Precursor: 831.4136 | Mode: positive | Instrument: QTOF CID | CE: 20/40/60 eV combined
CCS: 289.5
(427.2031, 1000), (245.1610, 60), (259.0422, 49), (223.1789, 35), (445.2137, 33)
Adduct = [2M+Na]+
Formula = C22H32N2O3S
Smiles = CCN1CCC(N(C(=O)CCS(=O)(=O)c2ccc3c(c2)CCC3)C2CC2)CC1
